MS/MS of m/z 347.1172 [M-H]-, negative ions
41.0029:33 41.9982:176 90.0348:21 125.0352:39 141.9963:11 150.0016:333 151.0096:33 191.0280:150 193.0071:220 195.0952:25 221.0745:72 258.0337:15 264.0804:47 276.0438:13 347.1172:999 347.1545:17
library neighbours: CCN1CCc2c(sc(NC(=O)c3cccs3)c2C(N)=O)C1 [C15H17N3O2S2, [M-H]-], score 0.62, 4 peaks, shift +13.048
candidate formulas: C13H18F2N4O5 (-0.1 ppm), C16H20N4O3S (-3.3 ppm), C10H19F3N4O6 (-3.4 ppm); 43 CHNOPSFCl formulas within 5 ppm
formula: C16H20N4O3S
smiles: CC(C)N1CCc2c(sc(NC(=O)c3cc(C)on3)c2C(N)=O)C1
instrument: Orbitrap ID-X
collision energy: merged NCE 20/45/60
